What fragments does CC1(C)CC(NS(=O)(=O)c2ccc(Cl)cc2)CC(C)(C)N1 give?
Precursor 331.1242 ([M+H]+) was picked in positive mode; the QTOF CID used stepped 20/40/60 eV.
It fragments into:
strong (>30%): 111.000 [C6H4Cl+] 258.036 [C11H13ClNO2S+] 331.125 [C15H24ClN2O2S+]
medium (5-30%): 75.023 [C6H3+] 81.070 [C6H9+] 83.073 [C5H9N+] 123.117 [C9H15+] 140.144 [C9H18N+] 174.962 [C6H4ClO2S+]
weak (<5%): 139.006
CCS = 177.1
